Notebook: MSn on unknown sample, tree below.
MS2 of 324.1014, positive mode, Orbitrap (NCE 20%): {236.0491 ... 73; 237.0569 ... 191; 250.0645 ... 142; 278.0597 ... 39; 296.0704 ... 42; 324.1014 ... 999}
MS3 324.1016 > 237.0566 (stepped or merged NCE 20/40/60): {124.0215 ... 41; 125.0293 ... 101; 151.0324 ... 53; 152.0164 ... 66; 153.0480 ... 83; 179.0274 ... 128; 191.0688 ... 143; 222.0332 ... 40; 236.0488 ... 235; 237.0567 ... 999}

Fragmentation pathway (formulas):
C14H18N3O4S+ -(C4H7O2)-> C10H11N3O2S+
Adduct: [M+H]+
Formula: C14H17N3O4S
Smiles: CCOC(=O)CSc1c(C)cnc2c1c(=O)n(C)c(=O)n2C
